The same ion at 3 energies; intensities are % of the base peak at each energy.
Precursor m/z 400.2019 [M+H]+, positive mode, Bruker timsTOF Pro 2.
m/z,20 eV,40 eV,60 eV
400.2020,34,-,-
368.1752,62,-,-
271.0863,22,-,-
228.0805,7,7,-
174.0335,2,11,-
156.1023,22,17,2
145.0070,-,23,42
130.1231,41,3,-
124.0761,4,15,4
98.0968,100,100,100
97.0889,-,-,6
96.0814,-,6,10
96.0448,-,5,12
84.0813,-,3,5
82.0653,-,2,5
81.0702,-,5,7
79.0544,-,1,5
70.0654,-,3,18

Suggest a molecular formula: C17H29N5O4S
Suggested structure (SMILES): COC1(C)CCCN(C(=O)NC2CCN(S(=O)(=O)c3cnn(C)c3)CC2)C1
